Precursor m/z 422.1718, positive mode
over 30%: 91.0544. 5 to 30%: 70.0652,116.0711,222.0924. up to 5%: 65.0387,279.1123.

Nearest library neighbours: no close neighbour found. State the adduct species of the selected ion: [M+H]+. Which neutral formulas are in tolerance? C23H29ClFNOS (+0.7 ppm), C23H23N3O5 (+1.8 ppm), C14H31NO11S (+6.5 ppm), C15H22F3N7O4 (-9.5 ppm); 153 CHNOPSFCl formulas within 10 ppm. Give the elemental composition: C23H23N3O5. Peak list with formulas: 222.0924 C15H12NO+, 116.0711 C5H10NO2+, 91.0544 C7H7+, 70.0652 C4H8N+. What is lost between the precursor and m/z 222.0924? C8H12N2O4. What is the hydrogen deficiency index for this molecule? 14. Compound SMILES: O=C(O)C1CCCN1C(=O)CNC(=O)C1c2ccccc2C(=O)N1Cc1ccccc1. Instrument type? Bruker timsTOF Pro 2. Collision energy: 40 eV. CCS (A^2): 196.1.
